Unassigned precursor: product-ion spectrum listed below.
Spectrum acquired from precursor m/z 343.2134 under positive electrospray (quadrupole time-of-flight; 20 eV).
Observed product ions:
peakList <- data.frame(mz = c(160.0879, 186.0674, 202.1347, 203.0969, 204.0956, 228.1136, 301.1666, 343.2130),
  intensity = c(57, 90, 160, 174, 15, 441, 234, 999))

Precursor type [M+H]+; M(neutral) = 343.2134 - 1.0073 = 342.2061 Da.
Even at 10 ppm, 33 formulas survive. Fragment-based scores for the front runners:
C10H28FN8O2P +1.3 ppm, 92%
C19H26N4O2 +1.6 ppm, 99%
C18H31ClN2O2 -3.7 ppm, 99%
C17H25F3N4 +8.7 ppm, 84%
C15H22N10 +9.4 ppm, 84%
Rather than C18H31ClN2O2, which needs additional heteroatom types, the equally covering C19H26N4O2 is selected (+1.6 ppm, RDBE 9).
Candidate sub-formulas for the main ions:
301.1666 C16H21N4O2+, loss of propene (C3H6)
228.1136 C13H14N3O+, loss of C6H13NO
202.1347 C12H16N3+, loss of C7H11NO2
186.0674 C10H8N3O+, loss of C9H19NO
160.0879 C9H10N3+, loss of C10H17NO2
Answer: C19H26N4O2, CC(C)n1nc(-c2ccccc2)cc1NC(=O)NC1CCC(O)CC1
